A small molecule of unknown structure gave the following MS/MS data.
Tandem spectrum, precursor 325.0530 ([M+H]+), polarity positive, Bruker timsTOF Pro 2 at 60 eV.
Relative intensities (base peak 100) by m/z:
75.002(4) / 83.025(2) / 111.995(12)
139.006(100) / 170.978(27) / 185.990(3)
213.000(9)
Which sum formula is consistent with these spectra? C13H13ClN4O2S. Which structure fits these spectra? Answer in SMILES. O=C(COCC1CC1)Nc1nc(-c2ncccc2Cl)ns1.
